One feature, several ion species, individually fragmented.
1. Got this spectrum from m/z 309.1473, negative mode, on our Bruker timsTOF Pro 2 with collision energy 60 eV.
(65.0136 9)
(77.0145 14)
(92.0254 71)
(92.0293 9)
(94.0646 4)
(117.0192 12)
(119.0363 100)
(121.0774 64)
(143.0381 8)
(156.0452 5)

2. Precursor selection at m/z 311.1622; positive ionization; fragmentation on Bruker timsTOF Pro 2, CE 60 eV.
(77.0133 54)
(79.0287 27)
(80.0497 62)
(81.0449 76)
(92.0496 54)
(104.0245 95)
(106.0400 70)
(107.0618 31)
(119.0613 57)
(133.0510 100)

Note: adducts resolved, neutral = 310.1546 from 309.1473 as [M-H]-; 310.1549 from 311.1622 as [M+H]+.
{"formula": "C16H18N6O", "fragments": "from the [M+H]+ precursor, 133.0510 C6H5N4+, 119.0613 C7H7N2+, 106.0400 C5H4N3+, 104.0245 C5H2N3+, 81.0449 C4H5N2+", "smiles": "N#Cc1cncc(NC2CCOC2c2cnn(CC3CC3)c2)n1"}
